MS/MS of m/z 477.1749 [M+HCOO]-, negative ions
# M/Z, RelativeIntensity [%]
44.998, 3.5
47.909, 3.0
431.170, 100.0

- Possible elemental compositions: C17H33ClO10 (+1.1 ppm), C22H23F3N4O2 (-1.4 ppm), C19H33ClN4OS2 (-4.0 ppm), C20H22F6N4 (+4.2 ppm), C18H34ClFO6S (+4.2 ppm); 89 CHNOPSFCl formulas within 5 ppm
- Formula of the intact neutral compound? C22H23F3N4O2
- What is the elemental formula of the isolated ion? C23H24F3N4O4-
- Give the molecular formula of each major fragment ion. 431.170 C22H22F3N4O2-
- From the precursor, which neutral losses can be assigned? CH2O2 (formic acid from the adduct) to 431.170
- Canonical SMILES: Cc1cc(-c2nnc(C3CCC3)o2)c(C)n1CC(=O)NCc1ccccc1C(F)(F)F
- Instrument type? Orbitrap ID-X
- Which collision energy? NCE 15%
